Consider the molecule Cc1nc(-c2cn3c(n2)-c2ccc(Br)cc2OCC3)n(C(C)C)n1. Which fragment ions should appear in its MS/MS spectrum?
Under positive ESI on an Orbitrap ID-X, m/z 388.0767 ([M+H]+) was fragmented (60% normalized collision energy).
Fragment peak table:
m/z       Intensity ion
-----------------------------
57.0445   24
169.0758  17        C11H9N2+
183.0914  41
197.0817  13        C11H9N4+
210.1023  11
211.0863  16
223.9703  11
238.1081  100       C13H12N5+
239.1157  11
266.1033  50        C14H12N5O+
291.0126  69
346.0294  80        C14H13BrN5O+
